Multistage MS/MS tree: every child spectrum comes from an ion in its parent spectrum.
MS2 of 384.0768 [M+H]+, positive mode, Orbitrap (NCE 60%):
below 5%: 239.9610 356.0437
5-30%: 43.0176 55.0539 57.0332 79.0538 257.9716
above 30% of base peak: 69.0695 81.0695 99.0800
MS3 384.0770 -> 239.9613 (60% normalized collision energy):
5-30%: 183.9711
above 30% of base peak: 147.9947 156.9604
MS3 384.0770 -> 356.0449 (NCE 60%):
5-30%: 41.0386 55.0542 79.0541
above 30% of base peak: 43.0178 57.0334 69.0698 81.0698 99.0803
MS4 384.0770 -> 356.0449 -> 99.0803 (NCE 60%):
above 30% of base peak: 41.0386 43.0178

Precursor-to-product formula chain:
C18H20Cl2NO4+ -(C8H16O2)-> C10H4Cl2NO2+
C18H20Cl2NO4+ -(C2H4)-> C16H16Cl2NO4+ -(C10H5Cl2NO3)-> C6H11O+
{"formula": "C18H19Cl2NO4", "smiles": "CCOC(=O)c1cn(CC2CCOCC2)c2cc(Cl)cc(Cl)c2c1=O"}
